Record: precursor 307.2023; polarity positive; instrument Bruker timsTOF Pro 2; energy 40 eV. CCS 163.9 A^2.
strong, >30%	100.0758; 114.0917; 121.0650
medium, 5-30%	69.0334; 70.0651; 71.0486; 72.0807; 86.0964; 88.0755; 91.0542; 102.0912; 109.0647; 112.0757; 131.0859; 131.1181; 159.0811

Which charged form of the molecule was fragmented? [M+H]+
Identify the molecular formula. C17H26N2O3
Connectivity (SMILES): C1(CNC(=O)CCCOc2ccccc2C)CN(C)CCO1
